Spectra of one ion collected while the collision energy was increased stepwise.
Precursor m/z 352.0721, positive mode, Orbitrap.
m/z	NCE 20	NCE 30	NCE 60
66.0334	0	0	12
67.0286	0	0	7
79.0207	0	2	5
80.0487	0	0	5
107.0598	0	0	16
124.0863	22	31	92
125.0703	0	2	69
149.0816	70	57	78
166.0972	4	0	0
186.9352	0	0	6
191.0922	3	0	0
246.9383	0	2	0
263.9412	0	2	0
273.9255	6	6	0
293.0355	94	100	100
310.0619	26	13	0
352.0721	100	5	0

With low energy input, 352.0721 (C15H16Cl2N5O+) is the prominent product ion; with high energy input, 293.0355 (C13H11Cl2N4+) is.
- What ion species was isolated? [M+H]+
- Assign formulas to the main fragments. 310.0619 C13H14Cl2N5+; 293.0355 C13H11Cl2N4+; 149.0816 C7H9N4+; 124.0863 C6H10N3+; 107.0598 C6H7N2+
- MolecularFormula: C15H15Cl2N5O
- Structure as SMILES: c1(C)cc(C)nc(NC(=NC(C)=O)Nc2ccc(Cl)cc2Cl)n1
